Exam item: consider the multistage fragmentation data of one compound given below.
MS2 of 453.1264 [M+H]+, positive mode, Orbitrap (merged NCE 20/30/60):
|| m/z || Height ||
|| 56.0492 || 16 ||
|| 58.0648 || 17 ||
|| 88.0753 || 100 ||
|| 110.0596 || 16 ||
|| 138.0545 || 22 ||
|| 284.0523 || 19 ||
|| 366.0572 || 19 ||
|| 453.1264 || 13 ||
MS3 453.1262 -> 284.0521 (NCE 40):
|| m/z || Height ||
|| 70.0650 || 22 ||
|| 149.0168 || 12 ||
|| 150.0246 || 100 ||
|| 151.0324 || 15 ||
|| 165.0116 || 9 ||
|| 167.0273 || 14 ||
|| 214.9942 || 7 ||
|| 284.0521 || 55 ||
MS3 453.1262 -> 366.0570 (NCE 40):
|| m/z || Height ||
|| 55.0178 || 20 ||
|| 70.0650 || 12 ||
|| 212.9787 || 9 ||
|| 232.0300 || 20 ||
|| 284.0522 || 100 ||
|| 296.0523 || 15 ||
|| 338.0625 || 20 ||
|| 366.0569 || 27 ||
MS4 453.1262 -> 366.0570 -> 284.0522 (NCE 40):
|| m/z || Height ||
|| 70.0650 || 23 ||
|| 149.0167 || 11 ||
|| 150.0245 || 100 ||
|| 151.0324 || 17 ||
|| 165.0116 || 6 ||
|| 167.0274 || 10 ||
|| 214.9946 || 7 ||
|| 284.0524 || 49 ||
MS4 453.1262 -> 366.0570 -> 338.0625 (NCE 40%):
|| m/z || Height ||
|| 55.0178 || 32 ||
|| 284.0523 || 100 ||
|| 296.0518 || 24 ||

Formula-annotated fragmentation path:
C19H25N4O5S2+ -(C8H11NO3)-> C11H14N3O2S2+
C19H25N4O5S2+ -(C4H9NO)-> C15H16N3O4S2+ -(C4H2O2)-> C11H14N3O2S2+
C19H25N4O5S2+ -(C4H9NO)-> C15H16N3O4S2+ -(CO)-> C14H16N3O3S2+
Formula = C19H24N4O5S2
Smiles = COCCN1CC(C(=O)Nc2nc3ccc(S(=O)(=O)N4CCCC4)cc3s2)CC1=O
